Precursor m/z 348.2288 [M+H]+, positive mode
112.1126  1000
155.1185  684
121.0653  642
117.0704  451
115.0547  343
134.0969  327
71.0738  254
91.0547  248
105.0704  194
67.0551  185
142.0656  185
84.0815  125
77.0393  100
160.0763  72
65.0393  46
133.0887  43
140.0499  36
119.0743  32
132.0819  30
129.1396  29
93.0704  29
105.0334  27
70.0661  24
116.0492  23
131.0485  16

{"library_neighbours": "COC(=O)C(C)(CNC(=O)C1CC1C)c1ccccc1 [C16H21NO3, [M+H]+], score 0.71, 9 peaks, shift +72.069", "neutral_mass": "347.2209", "candidate_formulas": "C19H29N3O3 (+1.8 ppm), C14H30ClN7O (+4.3 ppm), C24H29NO (-9.8 ppm); 20 CHNOPSFCl formulas within 10 ppm", "formula": "C19H29N3O3", "smiles": "N(C)(C)C1CCC(NC(=O)NCC(C)(C(=O)OC)c2ccccc2)C1", "instrument": "Bruker timsTOF Pro 2", "collision_energy": "60 eV", "ccs": "184.1"}
